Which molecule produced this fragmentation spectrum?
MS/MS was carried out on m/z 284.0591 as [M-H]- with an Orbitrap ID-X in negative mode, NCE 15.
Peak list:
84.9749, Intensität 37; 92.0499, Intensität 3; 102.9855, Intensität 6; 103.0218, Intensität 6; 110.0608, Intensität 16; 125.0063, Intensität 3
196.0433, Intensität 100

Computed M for [M-H]-: 284.0591 + 1.0073 = 285.0664
Mass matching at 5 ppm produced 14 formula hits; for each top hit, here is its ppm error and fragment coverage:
C7H16ClN5O3S +0.5 ppm, 100%
C13H8FN5O2 +0.6 ppm, 70%
C12H15NO5S -2.5 ppm, 100%
Coverage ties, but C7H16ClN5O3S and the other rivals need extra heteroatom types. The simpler C12H15NO5S is right (-2.5 ppm; RDBE 6).
Annotated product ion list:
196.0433 C9H10NO2S-, loss of C3H4O3
110.0608 C6H8NO-, loss of C6H6O4S
103.0218 C4H7OS-, loss of C8H7NO4
102.9855 C3H3O2S-, loss of C9H11NO3
84.9749 C3HOS-, loss of C9H13NO4
Here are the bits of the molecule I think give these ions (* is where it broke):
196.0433 *C1=C(C2CCCO2)SC2C(*)C(=O)N12
Likely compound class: Carboxylic acids and derivatives / Amino acids, peptides, and analogues
The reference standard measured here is faropenem, C12H15NO5S, CC(O)C1C(=O)N2C(C(=O)O)=C(C3CCCO3)SC12.
